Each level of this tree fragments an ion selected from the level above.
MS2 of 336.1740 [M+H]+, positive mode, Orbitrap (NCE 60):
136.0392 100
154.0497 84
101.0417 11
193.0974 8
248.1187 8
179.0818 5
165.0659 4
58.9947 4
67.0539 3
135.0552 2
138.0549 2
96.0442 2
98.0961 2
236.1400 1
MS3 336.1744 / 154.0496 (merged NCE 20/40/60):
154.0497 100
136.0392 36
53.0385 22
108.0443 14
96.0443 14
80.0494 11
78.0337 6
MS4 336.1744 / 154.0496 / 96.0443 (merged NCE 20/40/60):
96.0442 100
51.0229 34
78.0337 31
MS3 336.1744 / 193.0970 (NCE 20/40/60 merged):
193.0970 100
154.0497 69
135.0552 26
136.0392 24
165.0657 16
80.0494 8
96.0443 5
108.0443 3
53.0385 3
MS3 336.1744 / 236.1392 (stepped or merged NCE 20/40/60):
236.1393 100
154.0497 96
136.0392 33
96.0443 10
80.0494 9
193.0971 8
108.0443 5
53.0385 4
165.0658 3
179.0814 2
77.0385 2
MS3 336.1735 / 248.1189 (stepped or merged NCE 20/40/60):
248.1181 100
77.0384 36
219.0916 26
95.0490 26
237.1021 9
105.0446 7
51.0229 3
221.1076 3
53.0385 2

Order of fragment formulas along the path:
C17H26N3O2S+, minus C7H13NS gives C10H13N2O2+
C17H26N3O2S+, minus C5H8S gives C12H18N3O2+
{"formula": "C17H25N3O2S", "smiles": "C1CCN(C(=O)c2cccn(C)c2=O)CCN1C1CCSCC1"}
